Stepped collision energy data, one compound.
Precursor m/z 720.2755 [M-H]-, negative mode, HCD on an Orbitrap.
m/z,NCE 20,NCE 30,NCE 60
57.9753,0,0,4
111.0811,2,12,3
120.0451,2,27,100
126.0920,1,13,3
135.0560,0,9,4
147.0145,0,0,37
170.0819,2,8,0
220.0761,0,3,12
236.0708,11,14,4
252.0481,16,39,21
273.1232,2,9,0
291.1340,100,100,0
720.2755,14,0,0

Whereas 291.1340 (C15H19N2O4-) is the most intense fragment under gentle conditions, 120.0451 (C7H6NO-) prevails under harsh ones.
1. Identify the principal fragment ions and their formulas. 291.1340 C15H19N2O4-, 252.0481 C15H10NOS-, 147.0145 C8H5NS-, 126.0920 C7H12NO-, 120.0451 C7H6NO-, 111.0811 C7H11O-
2. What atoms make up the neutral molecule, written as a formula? C41H43N3O7S
3. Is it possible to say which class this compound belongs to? Oxazoles
4. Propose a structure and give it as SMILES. O=C(CCCCCCC(=O)Nc1ccc(C2OC(CSc3nc(-c4ccccc4)c(-c4ccccc4)o3)CC(c3ccc(CO)cc3)O2)cc1)NO
5. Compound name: Tubacin
